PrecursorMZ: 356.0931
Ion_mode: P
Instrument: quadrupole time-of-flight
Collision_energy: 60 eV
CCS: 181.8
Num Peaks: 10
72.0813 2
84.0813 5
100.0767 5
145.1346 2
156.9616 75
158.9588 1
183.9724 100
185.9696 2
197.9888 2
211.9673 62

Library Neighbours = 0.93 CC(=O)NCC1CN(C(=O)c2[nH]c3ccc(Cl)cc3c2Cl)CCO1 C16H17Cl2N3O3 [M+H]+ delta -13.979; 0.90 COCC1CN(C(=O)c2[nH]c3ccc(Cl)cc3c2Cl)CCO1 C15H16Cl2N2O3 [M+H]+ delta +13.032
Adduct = [M+H]+
Candidate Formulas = C16H19Cl2N3O2 (+1.1 ppm), C11H22Cl2F3N3S (-1.5 ppm), C14H24Cl2NO3P (-3.6 ppm), C9H18ClN7O4S (+8.1 ppm); 111 CHNOPSFCl formulas within 10 ppm
Formula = C16H19Cl2N3O2
Precursor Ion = C16H20Cl2N3O2+
Rdbe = 8
Smiles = CN(C)CC1CN(C(=O)c2[nH]c3ccc(Cl)cc3c2Cl)CCO1
Name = {[4-(3,5-dichloro-1H-indole-2-carbonyl)morpholin-2-yl]methyl}dimethylamine
